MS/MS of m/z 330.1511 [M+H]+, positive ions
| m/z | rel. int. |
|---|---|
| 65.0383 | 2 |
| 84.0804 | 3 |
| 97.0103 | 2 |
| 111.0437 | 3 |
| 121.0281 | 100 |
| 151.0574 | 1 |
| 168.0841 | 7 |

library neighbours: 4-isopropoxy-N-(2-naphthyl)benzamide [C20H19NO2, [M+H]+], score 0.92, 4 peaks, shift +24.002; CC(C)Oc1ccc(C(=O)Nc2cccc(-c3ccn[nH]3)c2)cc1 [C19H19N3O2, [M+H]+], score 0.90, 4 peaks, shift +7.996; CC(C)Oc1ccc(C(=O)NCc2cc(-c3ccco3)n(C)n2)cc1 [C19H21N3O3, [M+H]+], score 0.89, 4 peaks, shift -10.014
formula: C19H23NO2S
fragments: 168.0841 C9H14NS+, 121.0281 C7H5O2+, 84.0804 C5H10N+
smiles: CC(C)Oc1ccc(C(=O)N2CCC(c3ccsc3)CC2)cc1
instrument: Orbitrap ID-X
collision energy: NCE 60%
